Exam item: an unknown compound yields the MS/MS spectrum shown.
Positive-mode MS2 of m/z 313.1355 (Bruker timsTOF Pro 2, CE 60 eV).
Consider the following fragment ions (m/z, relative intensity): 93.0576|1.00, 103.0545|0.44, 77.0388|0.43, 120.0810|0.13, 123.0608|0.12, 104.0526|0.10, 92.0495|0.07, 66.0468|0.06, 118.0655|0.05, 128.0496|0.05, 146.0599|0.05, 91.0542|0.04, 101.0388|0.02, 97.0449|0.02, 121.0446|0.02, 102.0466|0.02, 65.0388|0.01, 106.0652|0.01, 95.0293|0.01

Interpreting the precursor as [M+H]+ gives M = 313.1355 - 1.0073, i.e. 312.1282 Da.
We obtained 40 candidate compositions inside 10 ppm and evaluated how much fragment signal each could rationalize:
C11H17FN8S +0.4 ppm, 100%
C15H18F2N2O3 -1.0 ppm, 100%
C18H17FN2O2 +2.6 ppm, 100%
C11H17FN8S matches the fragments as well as C18H17FN2O2; still, the formula is C18H17FN2O2 (+2.6 ppm, RDBE 11).
Main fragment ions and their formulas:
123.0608 C8H8F+, loss of C10H10N2O2
120.0810 C8H10N+, loss of C10H8FNO2
103.0545 C8H7+, loss of C10H11FN2O2
93.0576 C6H7N+, loss of C12H11FNO2
77.0388 C6H5+, loss of C12H13FN2O2; phenyl
Substructures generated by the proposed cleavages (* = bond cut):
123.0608 *CCc1ccccc1F
120.0810 *CC(*)Nc1ccccc1
103.0545 *CCc1ccccc1*
93.0576 *Nc1ccccc1
This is 1-[2-(2-fluorophenyl)ethyl]-3-(phenylamino)pyrrolidine-2,5-dione (C18H17FN2O2): Fc1ccccc1CCN1C(=O)CC(Nc2ccccc2)C1=O
